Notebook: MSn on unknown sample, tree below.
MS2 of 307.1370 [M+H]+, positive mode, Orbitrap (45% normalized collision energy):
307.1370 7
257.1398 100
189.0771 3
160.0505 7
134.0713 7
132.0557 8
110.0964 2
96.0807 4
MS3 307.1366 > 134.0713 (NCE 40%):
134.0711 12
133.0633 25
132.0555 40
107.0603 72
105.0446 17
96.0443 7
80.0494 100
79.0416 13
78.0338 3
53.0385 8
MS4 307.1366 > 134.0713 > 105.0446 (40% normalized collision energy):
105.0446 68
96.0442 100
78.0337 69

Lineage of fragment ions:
C15H17F2N4O+ -(C8H9F2NO)-> C7H8N3+ -(CH3N)-> C6H5N2+
{"formula": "C15H16F2N4O", "smiles": "O=C(Cn1ncc2ncccc21)N1CCC2(CC1)CC2(F)F"}
